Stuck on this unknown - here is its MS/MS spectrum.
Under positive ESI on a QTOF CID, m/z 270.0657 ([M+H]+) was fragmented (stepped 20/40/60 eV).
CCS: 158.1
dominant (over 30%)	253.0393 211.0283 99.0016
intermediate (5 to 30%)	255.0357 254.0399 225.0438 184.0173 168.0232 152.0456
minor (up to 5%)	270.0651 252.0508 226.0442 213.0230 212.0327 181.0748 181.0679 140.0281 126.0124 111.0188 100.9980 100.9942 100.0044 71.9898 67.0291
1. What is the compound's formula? C9H11N5O3S
2. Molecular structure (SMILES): Cn1c(=O)c2[nH]c(SCC(N)=O)nc2n(C)c1=O
